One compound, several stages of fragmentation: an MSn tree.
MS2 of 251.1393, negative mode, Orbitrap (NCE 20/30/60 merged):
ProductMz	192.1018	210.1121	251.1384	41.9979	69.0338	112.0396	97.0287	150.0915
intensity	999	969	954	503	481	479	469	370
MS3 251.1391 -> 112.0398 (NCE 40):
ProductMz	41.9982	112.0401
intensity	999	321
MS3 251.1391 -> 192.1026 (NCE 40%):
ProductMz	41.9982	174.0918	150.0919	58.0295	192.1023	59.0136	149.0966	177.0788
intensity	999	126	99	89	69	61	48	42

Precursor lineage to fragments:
C13H19N2O3- -(C8H13NO)-> C5H6NO2-
C13H19N2O3- -(C2H5NO)-> C11H14NO2-
{"adduct": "[M-H]-", "formula": "C13H20N2O3", "smiles": "Cc1noc(C)c1CC(=O)NC1(CO)CCCC1"}
